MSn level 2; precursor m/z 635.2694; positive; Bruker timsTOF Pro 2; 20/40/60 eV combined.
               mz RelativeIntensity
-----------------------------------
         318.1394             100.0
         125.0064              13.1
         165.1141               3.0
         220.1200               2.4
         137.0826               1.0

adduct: [2M+H]+
formula: C15H19N5OS
name: 3-{3-methyl-5H,6H,7H,8H-[1,2,4]triazolo[4,3-a]pyrazin-7-yl}-1-(5-methylthiophene-2-carbonyl)azetidine
smiles: Cc1ccc(C(=O)N2CC(N3CCn4c(C)nnc4C3)C2)s1
